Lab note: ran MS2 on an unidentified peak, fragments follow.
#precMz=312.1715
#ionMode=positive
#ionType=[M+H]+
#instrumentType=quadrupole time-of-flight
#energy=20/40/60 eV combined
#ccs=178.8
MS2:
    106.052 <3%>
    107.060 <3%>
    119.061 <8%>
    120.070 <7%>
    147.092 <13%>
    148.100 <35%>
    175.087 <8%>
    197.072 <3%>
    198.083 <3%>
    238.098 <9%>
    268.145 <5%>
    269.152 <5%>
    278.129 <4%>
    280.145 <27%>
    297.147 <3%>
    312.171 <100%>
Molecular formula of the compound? C18H21N3O2. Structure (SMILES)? C1CCCN1c1ccc(C(=O)Nc2c(C)cccc2OC)cn1.
